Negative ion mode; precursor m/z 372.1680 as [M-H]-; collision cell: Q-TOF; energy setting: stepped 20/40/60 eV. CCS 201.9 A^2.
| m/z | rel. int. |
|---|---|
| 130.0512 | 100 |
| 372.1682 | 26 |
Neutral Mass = 373.1750
Formula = C18H23N5O4
Precursor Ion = C18H22N5O4-
Fragments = 130.0512 C5H8NO3-
Groups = carboxylic acid; amide; morpholine; pyrazole; pyrimidine
Smiles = Cc1cc(C)nc(-n2nc(C)c(CC(=O)N3CCOC(C(=O)O)C3)c2C)n1
